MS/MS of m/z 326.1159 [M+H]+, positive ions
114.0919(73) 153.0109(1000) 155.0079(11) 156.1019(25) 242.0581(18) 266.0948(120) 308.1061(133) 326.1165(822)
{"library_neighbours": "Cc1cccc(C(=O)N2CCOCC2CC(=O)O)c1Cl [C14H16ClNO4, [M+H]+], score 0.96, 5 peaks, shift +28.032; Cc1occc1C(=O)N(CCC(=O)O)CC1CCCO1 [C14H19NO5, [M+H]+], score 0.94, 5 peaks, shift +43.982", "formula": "C16H20ClNO4", "fragments": "308.1061 C16H19ClNO3+; 266.0948 C14H17ClNO2+; 153.0109 C8H6ClO+; 114.0919 C6H12NO+", "neutral_losses": "H2O (water) to 308.1061; C2H4O2 (acetic acid) to 266.0948", "groups": "carboxylic acid, amide, benzene ring, aryl chloride", "smiles": "c1c(C)ccc(C(=O)N(CCC(=O)O)CC2CCCO2)c1Cl", "instrument": "Bruker timsTOF Pro 2", "collision_energy": "20 eV", "ccs": "170.5"}
